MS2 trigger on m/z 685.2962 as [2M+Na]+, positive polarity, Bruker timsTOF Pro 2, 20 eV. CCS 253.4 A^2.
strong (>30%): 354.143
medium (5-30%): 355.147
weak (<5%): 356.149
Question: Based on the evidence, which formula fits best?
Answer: C17H21N3O4
Question: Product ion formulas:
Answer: 354.143 C17H21N3NaO4+
